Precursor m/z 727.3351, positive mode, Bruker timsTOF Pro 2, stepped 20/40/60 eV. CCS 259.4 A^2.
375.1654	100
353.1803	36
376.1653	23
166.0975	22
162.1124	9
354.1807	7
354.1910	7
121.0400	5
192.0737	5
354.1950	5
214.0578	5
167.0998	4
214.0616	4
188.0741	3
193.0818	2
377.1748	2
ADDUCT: [2M+Na]+
FORMULA: C16H24N4O5
PRECURSOR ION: C32H48N8NaO10+
FRAGMENTS: 166.0975 C8H12N3O+, 162.1124 C7H16NO3+, 121.0400 C6H5N2O+
SMILES: COCC(C)(CC(=O)OC)NC(=O)Nc1ccnc(C(=O)N(C)C)c1
